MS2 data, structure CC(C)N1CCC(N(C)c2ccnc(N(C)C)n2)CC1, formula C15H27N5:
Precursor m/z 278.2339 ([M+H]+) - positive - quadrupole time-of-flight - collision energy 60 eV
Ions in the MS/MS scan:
low: 68.050 [C4H6N+]; 109.064 [C5H7N3+]; 118.075; 124.087 [C6H10N3+]; 138.091 [C6H10N4+]
mid: 67.055 [C5H7+]; 71.061; 82.066 [C5H8N+]; 83.061; 91.054 [C7H7+]; 108.055 [C5H6N3+]; 122.072 [C6H8N3+]; 153.114 [C7H13N4+]
high: 84.082 [C5H10N+]; 126.129 [C8H16N+]
Collision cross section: 172.2
